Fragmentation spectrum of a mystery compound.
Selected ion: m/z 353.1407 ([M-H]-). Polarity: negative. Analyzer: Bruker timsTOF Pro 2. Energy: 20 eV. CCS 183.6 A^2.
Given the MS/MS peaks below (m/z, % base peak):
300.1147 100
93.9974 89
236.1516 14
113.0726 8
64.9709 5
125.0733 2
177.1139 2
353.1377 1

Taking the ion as [M-H]-, the neutral mass is 353.1407 + 1.0073 = 354.1480 Da.
Mass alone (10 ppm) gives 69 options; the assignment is C14H22N6O3S, error +1.6 ppm, RDBE 7.
Interpreting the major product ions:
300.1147 C11H18N5O3S-, loss of C3H3N
113.0726 C5H9N2O-, loss of C9H12N4O2S
93.9974 CH4NO2S-, loss of C13H17N5O
64.9709 HO2S-, loss of C14H20N6O
Fragmentation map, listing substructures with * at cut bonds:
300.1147 *N(C)S(=O)(=O)NC1CCCN(c2cc(C)nn2C)C1=O
113.0726 *NC1CCCN(*)C1=O
93.9974 *N(C)S(*)(=O)=O
The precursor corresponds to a C14H22N6O3S species with structure Cc1cc(N2CCCC(NS(=O)(=O)N(C)CCC#N)C2=O)n(C)n1.
